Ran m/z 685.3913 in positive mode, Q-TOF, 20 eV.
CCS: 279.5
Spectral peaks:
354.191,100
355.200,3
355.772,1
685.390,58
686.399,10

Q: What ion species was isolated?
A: [2M+Na]+
Q: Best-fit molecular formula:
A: C17H25N5O2
Q: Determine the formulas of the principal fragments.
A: 354.191 C17H25N5NaO2+
Q: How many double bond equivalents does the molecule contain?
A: 8
